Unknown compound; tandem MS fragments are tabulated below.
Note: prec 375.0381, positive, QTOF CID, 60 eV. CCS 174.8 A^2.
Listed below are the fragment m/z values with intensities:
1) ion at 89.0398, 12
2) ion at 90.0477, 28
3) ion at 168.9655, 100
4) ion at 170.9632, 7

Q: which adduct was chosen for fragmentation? [M+H]+
Determine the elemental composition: C14H19BrN2O3S
Notes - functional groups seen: amide; secondary amine; benzene ring; piperazine; aryl bromide
Structure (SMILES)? C1(C)CN(C(=O)CS(=O)(=O)Cc2cccc(Br)c2)CCN1
